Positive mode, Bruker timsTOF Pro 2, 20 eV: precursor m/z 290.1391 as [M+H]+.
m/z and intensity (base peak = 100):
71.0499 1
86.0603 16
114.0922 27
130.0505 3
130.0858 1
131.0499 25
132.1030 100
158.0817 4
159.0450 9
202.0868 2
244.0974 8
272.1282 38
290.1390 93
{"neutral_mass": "289.1314", "precursor_ion": "C16H20NO4+", "fragments": "272.1282 C16H18NO3+; 132.1030 C6H14NO2+; 131.0499 C9H7O+; 114.0922 C6H12NO+; 86.0603 C4H8NO+", "neutral_losses": "H2O (water) to 272.1282", "formula": "C16H19NO4", "rdbe": "8", "groups": "amide, alcohol, benzene ring, morpholine, furan", "smiles": "C(CO)C1COCCN1C(=O)Cc1coc2ccccc12"}
